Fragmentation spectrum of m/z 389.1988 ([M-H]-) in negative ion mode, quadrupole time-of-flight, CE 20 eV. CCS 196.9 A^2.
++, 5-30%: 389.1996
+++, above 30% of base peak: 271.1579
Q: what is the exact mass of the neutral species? 390.2056. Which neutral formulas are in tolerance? C15H28ClFN8O (+0.5 ppm), C23H26N4O2 (+1.3 ppm), C15H27FN6O5 (+8.7 ppm); 76 CHNOPSFCl formulas within 10 ppm. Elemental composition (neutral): C23H26N4O2. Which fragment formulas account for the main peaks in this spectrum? 271.1579 C15H19N4O-. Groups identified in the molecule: amide; benzene ring; pyrrolidine; imidazole. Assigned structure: CC(NC(=O)C1CCCN1C(=O)Cc1ccccc1)c1nc2ccccc2n1C.
